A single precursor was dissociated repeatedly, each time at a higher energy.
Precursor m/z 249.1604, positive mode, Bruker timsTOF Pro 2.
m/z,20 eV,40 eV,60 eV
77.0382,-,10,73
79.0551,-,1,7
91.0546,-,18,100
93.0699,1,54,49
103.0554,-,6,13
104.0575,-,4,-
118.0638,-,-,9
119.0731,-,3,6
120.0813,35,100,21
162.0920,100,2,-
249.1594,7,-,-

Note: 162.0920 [C10H12NO+] is the top peak at low CE, replaced by 91.0546 [C7H7+] once the energy is high.
Selected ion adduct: [M+H]+. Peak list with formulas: 162.0920 C10H12NO+; 120.0813 C8H10N+; 103.0554 C8H7+; 93.0699 C7H9+; 91.0546 C7H7+; 77.0382 C6H5+. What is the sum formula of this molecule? C14H20N2O2. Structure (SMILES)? CC(=O)NCc1ccc(CN2CCOCC2)cc1.
